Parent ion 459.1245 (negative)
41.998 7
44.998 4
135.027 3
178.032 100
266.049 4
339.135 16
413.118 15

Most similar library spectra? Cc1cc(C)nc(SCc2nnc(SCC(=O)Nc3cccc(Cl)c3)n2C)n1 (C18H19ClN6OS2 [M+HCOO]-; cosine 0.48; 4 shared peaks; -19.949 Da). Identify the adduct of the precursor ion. [M+HCOO]-. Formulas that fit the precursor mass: C22H18N6OS (0.0 ppm), C15H25Cl2F5N2O (-0.3 ppm), C21H29Cl2O2P (-4.6 ppm); 107 CHNOPSFCl formulas within 5 ppm. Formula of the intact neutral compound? C22H18N6OS. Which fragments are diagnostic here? 41.998 = cyanate. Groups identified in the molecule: amide; thioether; benzene ring; pyrazole. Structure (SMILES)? O=C(CSc1nnc2c3cc(-c4ccccc4)nn3ccn12)NCc1ccccc1. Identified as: N-BENZYL-2-[(9-PHENYLPYRAZOLO[1,5-A][1,2,4]TRIAZOLO[3,4-C]PYRAZIN-3-YL)SULFANYL]ACETAMIDE. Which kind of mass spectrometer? Orbitrap ID-X. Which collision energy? 20% (normalized).
